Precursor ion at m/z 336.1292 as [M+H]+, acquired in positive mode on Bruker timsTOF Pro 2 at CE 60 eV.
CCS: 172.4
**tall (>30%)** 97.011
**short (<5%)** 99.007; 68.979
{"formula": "C15H18FN5OS", "smiles": "Nc1nccnc1C(=O)NCC1CC(F)CN1Cc1cccs1"}
